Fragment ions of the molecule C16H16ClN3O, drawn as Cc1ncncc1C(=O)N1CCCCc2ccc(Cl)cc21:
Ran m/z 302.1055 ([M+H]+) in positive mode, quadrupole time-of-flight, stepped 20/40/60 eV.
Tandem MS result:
large (30-100%):
121.040 [C6H5N2O+] / 302.106 [C16H17ClN3O+]
medium (5-30%):
93.045 [C5H5N2+] / 94.029 / 96.045 [C5H6NO+] / 123.056 [C6H7N2O+] / 140.027 [C7H7ClN+] / 182.073 [C10H13ClN+]
